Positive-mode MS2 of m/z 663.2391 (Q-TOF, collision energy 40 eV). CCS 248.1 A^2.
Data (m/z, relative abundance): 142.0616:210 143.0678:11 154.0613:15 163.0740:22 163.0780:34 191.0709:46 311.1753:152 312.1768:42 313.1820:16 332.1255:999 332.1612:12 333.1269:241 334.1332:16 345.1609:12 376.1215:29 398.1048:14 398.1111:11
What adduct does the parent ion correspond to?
[2M+H]+
What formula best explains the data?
C16H17N3O5
Major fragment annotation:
332.1255 C16H18N3O5+, 191.0709 C11H11O3+, 142.0616 C5H8N3O2+
Annotation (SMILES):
C1Oc2cc(OC)ccc2CC1C(=O)Nc1cnn(CC(=O)O)c1
